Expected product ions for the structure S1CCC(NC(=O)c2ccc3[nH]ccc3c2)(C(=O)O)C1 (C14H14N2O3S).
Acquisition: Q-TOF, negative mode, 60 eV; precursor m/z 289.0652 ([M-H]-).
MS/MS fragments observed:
TALL: 115.0426 [C8H5N-],116.0507 [C8H6N-],158.0613 | MEDIUM: 114.0347 [C8H4N-] | SHORT: 141.0451 [C9H5N2-],183.0563 [C11H7N2O-],199.0877 [C12H11N2O-]
